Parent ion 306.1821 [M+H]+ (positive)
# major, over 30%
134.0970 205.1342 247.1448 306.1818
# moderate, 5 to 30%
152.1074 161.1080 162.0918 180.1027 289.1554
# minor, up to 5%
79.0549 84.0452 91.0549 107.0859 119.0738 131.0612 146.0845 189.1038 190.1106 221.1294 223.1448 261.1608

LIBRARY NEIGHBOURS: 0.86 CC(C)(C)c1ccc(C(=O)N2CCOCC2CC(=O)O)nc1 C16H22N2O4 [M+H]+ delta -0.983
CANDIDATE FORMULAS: C16H23N3O3 (+2.9 ppm), C11H23F4N3O2 (+7.2 ppm), C13H27N3O3S (-8.2 ppm); 16 CHNOPSFCl formulas within 10 ppm
FORMULA: C16H23N3O3
PRECURSOR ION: C16H24N3O3+
FRAGMENTS: 289.1554 C16H21N2O3+; 247.1448 C14H19N2O2+; 205.1342 C12H17N2O+; 162.0918 C10H12NO+; 161.1080 C10H13N2+; 146.0845 C9H10N2+; 134.0970 C9H12N+
SMILES: CC(C)(C)c1ccc(C(=O)N2CCOCC2CC(N)=O)nc1
NAME: 2-[4-(5-tert-butylpyridine-2-carbonyl)morpholin-3-yl]acetamide
INSTRUMENT: Bruker timsTOF Pro 2
COLLISION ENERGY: 20/40/60 eV combined
CCS: 174.9
